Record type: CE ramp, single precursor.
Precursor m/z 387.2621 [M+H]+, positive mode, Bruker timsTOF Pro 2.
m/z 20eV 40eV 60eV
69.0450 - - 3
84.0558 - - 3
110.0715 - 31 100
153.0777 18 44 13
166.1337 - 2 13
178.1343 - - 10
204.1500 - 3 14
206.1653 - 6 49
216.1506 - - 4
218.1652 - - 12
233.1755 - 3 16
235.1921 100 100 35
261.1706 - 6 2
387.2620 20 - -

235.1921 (C13H23N4+) rules the low-energy spectrum, and 110.0715 (C5H8N3+) rules the high-energy one.
{"formula": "C19H30N8O", "smiles": "C1CC(c2n[nH]c(C3CCCCC3)n2)CN(C(=O)NC(C)c2nncn2C)C1"}
